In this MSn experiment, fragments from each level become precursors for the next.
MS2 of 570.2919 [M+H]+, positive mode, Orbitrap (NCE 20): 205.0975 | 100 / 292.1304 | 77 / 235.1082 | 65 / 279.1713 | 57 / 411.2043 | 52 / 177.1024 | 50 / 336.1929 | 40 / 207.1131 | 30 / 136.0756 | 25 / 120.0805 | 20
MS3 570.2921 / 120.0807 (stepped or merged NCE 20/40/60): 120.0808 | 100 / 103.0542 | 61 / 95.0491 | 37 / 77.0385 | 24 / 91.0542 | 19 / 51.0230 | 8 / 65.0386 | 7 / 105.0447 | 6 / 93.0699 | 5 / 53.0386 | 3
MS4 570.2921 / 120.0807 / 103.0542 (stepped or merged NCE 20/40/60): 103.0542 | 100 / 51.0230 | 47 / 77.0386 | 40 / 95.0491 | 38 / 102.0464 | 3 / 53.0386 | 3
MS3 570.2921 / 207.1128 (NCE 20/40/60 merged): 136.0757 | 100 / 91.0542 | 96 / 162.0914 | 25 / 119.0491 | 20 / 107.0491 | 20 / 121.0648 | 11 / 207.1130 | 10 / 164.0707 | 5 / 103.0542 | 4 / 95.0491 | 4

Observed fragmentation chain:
C29H40N5O7+, minus C21H30N4O7 gives C8H10N+, minus H3N gives C8H7+
C29H40N5O7+, minus C18H25N3O5 gives C11H15N2O2+
- What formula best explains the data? C29H39N5O7
- Assigned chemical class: Organic acids and derivatives > Carboxylic acids and derivatives > Amino acids, peptides, and analogues
- Substance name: DADLE
- Please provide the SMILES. O=C(CNC(=O)C(C)NC(=O)C(N)Cc1ccc(O)cc1)NC(Cc1ccccc1)C(=O)NC(CC(C)C)C(=O)O
